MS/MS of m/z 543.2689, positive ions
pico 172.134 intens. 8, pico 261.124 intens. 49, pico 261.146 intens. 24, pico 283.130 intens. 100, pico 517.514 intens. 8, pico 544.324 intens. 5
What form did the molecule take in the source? [2M+Na]+
Formula: C12H16N6O
Instrument: Bruker timsTOF Pro 2
CE: 20/40/60 eV combined
